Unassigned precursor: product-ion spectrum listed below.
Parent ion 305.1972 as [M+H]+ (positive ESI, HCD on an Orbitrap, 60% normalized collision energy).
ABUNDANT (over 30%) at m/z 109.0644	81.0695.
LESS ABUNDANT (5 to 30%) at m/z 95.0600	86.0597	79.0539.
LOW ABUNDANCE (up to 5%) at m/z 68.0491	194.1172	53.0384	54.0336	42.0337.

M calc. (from [M+H]+): 305.1972 - 1.0073 = 304.1899 Da
Candidates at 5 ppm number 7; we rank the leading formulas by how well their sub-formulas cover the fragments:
C16H24N4O2 0.0 ppm, 100%
C13H25FN4O3 -3.8 ppm, 99%
C11H25ClN8 +2.8 ppm, 51%
Of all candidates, C16H24N4O2 explains the product ions best (0.0 ppm, RDBE 7).
How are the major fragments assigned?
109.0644 C7H9O+, loss of C9H16N4O
95.0600 C5H7N2+, loss of C11H18N2O2
86.0597 C4H8NO+, loss of C12H17N3O
81.0695 C6H9+, loss of C10H16N4O2
79.0539 C6H7+, loss of C10H18N4O2
Substructures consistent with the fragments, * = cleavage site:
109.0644 *C(=O)C1CCCCC1*
95.0600 *Cc1cn(C)cn1
86.0597 *N1CCCC1=O
81.0695 *C1CCCCC1*
With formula C16H24N4O2, the structure that explains the spectrum is Cn1cnc(CNC(=O)C2CCCCC2N2CCCC2=O)c1.
